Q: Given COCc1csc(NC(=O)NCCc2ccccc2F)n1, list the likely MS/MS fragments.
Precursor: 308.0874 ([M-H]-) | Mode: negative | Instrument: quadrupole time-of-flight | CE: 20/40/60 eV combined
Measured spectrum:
large (>30%): m/z 143.0276 [C5H7N2OS-] 111.0017 [C4H3N2S-]
medium (5-30%): m/z 308.0859 [C14H15FN3O2S-] 113.0168 [C4H5N2S-] 95.0242
small (<5%): m/z 83.9904 [C3H2NS-]
Collision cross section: 174.8
